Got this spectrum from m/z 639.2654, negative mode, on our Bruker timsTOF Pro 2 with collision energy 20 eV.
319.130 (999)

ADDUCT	[2M-H]-
FORMULA	C16H20N2O5
PRECURSOR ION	C32H39N4O10-
